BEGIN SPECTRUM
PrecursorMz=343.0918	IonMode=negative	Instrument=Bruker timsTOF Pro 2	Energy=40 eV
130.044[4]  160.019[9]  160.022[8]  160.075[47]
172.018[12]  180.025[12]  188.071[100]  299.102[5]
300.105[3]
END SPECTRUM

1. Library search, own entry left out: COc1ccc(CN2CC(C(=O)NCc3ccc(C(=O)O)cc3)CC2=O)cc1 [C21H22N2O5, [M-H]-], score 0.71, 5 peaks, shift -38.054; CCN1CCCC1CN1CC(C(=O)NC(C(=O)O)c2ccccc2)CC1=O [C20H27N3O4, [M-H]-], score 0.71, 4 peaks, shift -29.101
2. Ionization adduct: [M-H]-
3. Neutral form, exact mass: 344.0984
4. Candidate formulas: C15H15F3N2O4 (+2.0 ppm), C13H26ClO4PS (+3.7 ppm), C11H22Cl2N4O4 (-7.9 ppm), C20H15F3O2 (-9.7 ppm); 94 CHNOPSFCl formulas within 10 ppm
5. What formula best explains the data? C15H15F3N2O4
6. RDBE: 8
7. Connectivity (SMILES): O=C(O)Cc1cccc(NC(=O)C2CC(=O)N(CC(F)(F)F)C2)c1
